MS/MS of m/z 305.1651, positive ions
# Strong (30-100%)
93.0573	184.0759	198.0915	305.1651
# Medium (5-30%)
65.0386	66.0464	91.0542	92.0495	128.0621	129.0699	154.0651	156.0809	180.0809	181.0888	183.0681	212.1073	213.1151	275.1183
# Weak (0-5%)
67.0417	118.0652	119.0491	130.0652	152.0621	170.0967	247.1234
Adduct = [M+H]+
Candidate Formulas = C20H20N2O (+0.9 ppm), C12H24N4O3S (+3.0 ppm), C8H23F2N6O2P (-3.3 ppm); 11 CHNOPSFCl formulas within 5 ppm
Formula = C20H20N2O
Fragments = 275.1183 C18H15N2O+, 213.1151 C14H15NO+, 198.0915 C13H12NO+, 184.0759 C12H10NO+, 180.0809 C13H10N+, 156.0809 C11H10N+, 154.0651 C11H8N+, 91.0542 C7H7+
Class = Pyridines and derivatives
Smiles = CCC1CC(=Cc2cccnc2)C(=O)C(=Cc2cccnc2)C1
Instrument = Orbitrap ID-X, MSn scans merged into one pseudo-MS2
Collision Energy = NCE 20/40/45/60 merged
